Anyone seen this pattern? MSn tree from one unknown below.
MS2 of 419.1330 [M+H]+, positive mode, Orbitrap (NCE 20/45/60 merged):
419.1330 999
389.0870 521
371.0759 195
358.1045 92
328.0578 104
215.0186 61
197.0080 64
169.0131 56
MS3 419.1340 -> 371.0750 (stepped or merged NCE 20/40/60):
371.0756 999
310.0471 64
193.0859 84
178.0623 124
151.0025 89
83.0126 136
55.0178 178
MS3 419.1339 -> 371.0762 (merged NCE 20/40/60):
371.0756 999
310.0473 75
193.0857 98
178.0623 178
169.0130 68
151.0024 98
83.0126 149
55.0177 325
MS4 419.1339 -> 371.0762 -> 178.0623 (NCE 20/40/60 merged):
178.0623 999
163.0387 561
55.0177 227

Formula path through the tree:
C21H23O9+ -(C2H8O)-> C19H15O8+ -(C9H5O5)-> C10H10O3+
Molecular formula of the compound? C21H22O9
Molecule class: Flavonoids
Candidate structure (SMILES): c1c(-c2cc(OC)c(OC)c(OC)c2)oc2c(OC)c(OC)c(OC)c(O)c2c1=O
Which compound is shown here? Gardenin A
